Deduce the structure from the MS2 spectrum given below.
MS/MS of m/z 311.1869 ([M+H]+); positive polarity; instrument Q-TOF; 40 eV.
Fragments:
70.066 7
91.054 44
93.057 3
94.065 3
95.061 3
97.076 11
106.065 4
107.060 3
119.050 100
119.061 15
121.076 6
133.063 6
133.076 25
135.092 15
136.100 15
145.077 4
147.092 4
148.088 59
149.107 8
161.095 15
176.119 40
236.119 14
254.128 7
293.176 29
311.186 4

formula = C18H22N4O
smiles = Cc1cccc(C(=O)Nc2ccc(N3CCN(C)CC3)cn2)c1
